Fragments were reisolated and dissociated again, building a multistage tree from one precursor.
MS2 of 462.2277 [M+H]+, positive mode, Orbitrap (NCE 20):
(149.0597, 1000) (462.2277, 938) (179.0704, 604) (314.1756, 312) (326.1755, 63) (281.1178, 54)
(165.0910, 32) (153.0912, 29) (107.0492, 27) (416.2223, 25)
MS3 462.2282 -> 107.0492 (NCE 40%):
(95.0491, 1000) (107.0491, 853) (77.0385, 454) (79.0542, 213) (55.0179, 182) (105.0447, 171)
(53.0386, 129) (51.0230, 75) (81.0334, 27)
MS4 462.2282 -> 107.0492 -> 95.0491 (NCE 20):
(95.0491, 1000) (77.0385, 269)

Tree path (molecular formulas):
C28H32NO5+ -(C21H25NO4)-> C7H7O+ -(C)-> C6H7O+
Formula	C28H31NO5
Smiles	COc1cc(C(=O)N(CCCc2ccccc2)Cc2ccc(CC(=O)O)cc2)cc(OC)c1C
